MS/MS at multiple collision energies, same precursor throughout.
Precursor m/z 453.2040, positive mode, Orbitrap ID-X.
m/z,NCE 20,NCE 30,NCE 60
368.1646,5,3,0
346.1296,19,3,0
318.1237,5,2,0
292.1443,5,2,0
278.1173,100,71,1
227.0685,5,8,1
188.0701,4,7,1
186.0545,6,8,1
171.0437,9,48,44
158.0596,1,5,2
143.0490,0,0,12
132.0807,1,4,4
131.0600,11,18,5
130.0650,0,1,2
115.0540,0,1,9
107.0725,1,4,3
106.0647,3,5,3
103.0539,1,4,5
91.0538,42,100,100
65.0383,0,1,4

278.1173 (C18H16NO2+) dominates at low energy and 91.0538 (C7H7+) at high energy.
1. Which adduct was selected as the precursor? [M+H]+
2. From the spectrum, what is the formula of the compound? C26H24N6O2
3. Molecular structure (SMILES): CC1=C(C(=O)Nc2ccccc2C)C(c2ccccc2OCc2ccccc2)n2nnnc2N1
